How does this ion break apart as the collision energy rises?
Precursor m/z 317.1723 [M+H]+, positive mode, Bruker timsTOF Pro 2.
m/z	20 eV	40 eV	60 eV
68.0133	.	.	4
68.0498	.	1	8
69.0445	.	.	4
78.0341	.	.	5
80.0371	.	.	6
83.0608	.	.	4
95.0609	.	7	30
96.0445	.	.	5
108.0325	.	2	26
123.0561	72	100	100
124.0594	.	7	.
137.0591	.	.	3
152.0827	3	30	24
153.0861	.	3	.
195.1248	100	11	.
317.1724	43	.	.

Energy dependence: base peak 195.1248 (C9H15N4O+) at low CE -> 123.0561 (C6H7N2O+) at high CE.
Fragments	195.1248 C9H15N4O+, 152.0827 C7H10N3O+, 123.0561 C6H7N2O+, 95.0609 C5H7N2+
Formula	C15H20N6O2
Smiles	CCc1[nH]ncc1C(=O)N1CCN(c2nccc(OC)n2)CC1
